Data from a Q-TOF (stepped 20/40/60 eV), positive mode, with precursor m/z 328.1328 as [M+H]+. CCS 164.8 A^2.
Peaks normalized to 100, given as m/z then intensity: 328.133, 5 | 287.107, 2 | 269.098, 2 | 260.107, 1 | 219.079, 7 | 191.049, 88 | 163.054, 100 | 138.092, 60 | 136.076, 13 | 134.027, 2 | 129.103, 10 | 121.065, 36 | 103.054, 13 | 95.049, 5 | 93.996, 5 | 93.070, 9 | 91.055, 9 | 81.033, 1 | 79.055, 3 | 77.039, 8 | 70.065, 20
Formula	C14H21N3O4S
Smiles	CNC(=O)C1CCCN1S(=O)(=O)N1CCCC1c1ccco1
